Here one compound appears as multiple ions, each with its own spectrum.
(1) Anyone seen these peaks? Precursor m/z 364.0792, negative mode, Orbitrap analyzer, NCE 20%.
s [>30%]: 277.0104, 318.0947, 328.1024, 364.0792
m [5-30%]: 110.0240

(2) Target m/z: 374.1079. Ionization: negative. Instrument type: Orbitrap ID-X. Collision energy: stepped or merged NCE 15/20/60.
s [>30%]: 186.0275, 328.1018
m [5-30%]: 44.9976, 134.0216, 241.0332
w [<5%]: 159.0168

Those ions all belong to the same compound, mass 329.1098 from 364.0792 as [M+Cl]-; 329.1097 from 374.1079 as [M+HCOO]-.
Elemental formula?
C13H14F3N5O2
MS2 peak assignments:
from the [M+HCOO]- precursor, 328.1018 C13H13F3N5O2-
Inferred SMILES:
N(Cc1nnc2cc(C(F)(F)F)ccn12)C(=O)N1CCOCC1
